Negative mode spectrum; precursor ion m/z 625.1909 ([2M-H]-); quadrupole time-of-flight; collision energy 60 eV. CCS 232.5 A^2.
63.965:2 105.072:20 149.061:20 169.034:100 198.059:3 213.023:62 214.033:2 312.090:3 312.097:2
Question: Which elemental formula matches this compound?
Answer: C14H19NO5S
Question: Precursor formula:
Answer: C28H37N2O10S2-
Question: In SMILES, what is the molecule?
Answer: CCC1(O)CN(S(=O)(=O)c2cc(C(=O)O)c(C)cc2C)C1
